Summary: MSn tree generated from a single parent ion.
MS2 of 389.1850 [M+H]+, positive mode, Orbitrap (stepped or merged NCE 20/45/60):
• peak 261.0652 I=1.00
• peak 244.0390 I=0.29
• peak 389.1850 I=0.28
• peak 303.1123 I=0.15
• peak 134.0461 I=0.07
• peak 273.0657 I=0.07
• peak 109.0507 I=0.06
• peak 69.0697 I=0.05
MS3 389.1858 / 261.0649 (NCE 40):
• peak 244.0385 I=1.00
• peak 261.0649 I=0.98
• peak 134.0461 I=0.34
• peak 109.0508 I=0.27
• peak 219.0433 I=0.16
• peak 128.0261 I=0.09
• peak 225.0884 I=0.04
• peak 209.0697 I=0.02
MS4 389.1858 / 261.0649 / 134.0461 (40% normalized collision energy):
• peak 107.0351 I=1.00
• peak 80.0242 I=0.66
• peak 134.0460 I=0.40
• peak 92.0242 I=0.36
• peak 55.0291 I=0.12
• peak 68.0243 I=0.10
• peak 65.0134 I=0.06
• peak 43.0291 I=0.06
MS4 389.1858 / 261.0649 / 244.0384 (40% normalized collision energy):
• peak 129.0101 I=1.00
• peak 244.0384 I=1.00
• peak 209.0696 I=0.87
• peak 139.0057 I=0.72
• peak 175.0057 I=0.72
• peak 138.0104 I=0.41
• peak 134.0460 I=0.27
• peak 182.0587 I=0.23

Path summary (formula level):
C19H26ClN6O+, minus C8H16O gives C11H10ClN6+, minus H3N gives C11H7ClN5+
{"formula": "C19H25ClN6O", "class": "Organoheterocyclic compounds > Imidazopyrimidines > Purines and purine derivatives", "smiles": "CC(C)C(CO)Nc1nc(Nc2cccc(Cl)c2)c2ncn(C(C)C)c2n1", "name": "purvalanol A"}
